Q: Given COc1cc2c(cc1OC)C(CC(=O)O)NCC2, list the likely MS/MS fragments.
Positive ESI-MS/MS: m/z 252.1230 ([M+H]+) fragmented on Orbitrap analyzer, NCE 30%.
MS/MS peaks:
M/Z  intensity  ion
165.091  18  C10H13O2+
189.091  20  C12H13O2+
191.106  10  C12H15O2+
192.102  100  C11H14NO2+
217.086  4  C13H13O3+
220.073  3  C12H12O4+
234.112  3  C13H16NO3+
235.096  3  C13H15O4+
